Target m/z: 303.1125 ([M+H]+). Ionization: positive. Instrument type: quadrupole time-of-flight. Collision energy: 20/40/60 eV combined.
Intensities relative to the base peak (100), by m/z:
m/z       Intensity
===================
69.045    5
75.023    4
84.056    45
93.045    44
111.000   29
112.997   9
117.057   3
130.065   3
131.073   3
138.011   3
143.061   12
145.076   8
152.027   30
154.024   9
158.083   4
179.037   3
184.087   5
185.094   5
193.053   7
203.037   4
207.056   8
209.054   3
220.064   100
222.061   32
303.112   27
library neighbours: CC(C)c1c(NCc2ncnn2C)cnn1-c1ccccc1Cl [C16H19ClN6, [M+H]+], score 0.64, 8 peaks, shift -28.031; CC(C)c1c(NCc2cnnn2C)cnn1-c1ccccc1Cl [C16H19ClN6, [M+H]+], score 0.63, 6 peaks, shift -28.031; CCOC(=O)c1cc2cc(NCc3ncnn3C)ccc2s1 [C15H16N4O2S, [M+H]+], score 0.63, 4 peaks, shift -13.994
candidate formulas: C14H15ClN6 (+1.8 ppm), C12H14N8S (-3.3 ppm), C15H10N8 (+7.9 ppm), C7H20ClN6O3P (+9.7 ppm); 50 CHNOPSFCl formulas within 10 ppm
formula: C14H15ClN6
fragments: 220.064 C11H11ClN3+, 207.056 C10H10ClN3+, 193.053 C10H10ClN2+, 185.094 C11H11N3+, 143.061 C9H7N2+, 111.000 C6H4Cl+, 93.045 C5H5N2+, 84.056 C3H6N3+
groups: benzene ring; pyrazole; aryl chloride
name: 1-(3-chlorophenyl)-5-methyl-N-[(1-methyl-1H-1,2,4-triazol-5-yl)methyl]-1H-pyrazol-4-amine
smiles: Cc1c(NCc2ncnn2C)cnn1-c1cccc(Cl)c1
